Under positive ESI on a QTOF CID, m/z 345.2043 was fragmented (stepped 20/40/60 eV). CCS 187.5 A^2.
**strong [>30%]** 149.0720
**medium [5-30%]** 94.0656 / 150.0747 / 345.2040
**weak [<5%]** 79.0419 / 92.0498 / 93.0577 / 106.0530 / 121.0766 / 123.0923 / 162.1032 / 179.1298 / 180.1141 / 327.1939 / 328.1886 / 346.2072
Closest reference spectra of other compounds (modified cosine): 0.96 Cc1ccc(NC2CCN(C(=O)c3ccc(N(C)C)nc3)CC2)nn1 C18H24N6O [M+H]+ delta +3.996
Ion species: [M+H]+
Neutral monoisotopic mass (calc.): 344.1961
What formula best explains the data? C17H24N6O2
Can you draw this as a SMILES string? CN(C)c1ccc(C(=O)NCC2CC(c3nncn3C)CC2O)cn1
